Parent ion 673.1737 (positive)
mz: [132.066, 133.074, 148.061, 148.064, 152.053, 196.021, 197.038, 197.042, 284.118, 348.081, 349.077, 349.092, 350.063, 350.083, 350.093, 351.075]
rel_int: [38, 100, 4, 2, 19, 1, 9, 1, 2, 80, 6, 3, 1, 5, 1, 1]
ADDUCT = [2M+Na]+
NEUTRAL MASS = 325.0919
FORMULA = C14H19N3O2S2
PRECURSOR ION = C28H38N6NaO4S4+
SMILES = S(=O)(=O)(c1cn(C(C)C)cn1)N(C)c1ccc(SC)cc1
INSTRUMENT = Bruker timsTOF Pro 2
COLLISION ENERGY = 60 eV
CCS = 245.2
